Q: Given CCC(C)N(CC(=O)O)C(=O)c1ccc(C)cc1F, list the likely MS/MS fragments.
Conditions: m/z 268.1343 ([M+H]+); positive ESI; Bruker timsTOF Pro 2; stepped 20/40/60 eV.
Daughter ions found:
m/z = 83.029 109.046 137.041
Relative = 0.138 0.304 1.000
